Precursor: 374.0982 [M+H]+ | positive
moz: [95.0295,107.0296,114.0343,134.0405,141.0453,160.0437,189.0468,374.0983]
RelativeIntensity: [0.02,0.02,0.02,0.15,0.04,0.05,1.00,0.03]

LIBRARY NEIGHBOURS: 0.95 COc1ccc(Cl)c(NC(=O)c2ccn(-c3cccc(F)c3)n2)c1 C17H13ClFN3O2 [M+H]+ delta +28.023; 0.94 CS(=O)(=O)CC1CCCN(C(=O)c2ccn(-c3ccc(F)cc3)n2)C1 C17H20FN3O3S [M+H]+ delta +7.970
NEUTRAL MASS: 373.0896
FORMULA: C18H16FN3O3S
FRAGMENTS: 189.0468 C10H6FN2O+
SMILES: c1cccc(F)c1-n1ccc(C(=O)N(C)c2ccc(S(C)(=O)=O)cc2)n1
INSTRUMENT: Bruker timsTOF Pro 2
COLLISION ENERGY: stepped 20/40/60 eV
CCS: 190.4
